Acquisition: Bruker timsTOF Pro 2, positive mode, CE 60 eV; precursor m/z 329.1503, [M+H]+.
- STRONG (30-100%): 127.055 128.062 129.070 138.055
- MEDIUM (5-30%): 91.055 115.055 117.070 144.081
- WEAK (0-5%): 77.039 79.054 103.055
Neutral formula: C18H20N2O4. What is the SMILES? CC(C)c1cc(C(=O)N2C(C(=O)O)CCC2c2ccccc2)no1.
